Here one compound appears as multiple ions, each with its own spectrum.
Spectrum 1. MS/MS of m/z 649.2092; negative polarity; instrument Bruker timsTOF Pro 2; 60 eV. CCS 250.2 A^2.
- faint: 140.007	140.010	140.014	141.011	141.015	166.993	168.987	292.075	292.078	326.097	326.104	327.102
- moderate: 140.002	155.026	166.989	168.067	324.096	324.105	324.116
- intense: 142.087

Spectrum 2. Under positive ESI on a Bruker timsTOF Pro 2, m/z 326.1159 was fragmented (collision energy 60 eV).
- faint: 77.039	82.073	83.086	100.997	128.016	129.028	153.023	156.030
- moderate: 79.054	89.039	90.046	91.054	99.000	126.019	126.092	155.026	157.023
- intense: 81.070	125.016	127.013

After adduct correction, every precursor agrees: 325.1082 from 649.2092 as [2M-H]-, 325.1086 from 326.1159 as [M+H]+.
formula	C16H20ClNO4
fragments	from the [M+H]+ precursor, 155.026 C8H8ClO+, 125.016 C7H6Cl+, 89.039 C7H5+, 81.070 C6H9+, 79.054 C6H7+
smiles	COc1ccc(Cl)cc1CC(=O)NC1CCC(C(=O)O)CC1
